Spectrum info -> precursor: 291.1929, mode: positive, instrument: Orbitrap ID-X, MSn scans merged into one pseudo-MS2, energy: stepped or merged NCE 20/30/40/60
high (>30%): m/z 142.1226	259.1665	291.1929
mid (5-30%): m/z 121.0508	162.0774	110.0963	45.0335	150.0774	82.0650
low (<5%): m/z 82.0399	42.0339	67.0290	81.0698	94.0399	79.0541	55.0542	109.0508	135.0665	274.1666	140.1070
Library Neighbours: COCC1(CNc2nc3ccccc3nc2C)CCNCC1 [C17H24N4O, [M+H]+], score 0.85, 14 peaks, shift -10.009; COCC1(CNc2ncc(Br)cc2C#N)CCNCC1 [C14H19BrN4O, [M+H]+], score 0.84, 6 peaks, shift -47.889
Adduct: [M+H]+
Formula: C14H22N6O
Fragments: 259.1665 C13H19N6+, 162.0774 C7H8N5+, 150.0774 C6H8N5+, 142.1226 C8H16NO+, 121.0508 C5H5N4+, 110.0963 C7H12N+, 82.0650 C5H8N+, 45.0335 C2H5O+
Groups: methoxy, secondary amine, piperidine
Smiles: COCC1(CNc2nccn3c(C)nnc23)CCNCC1
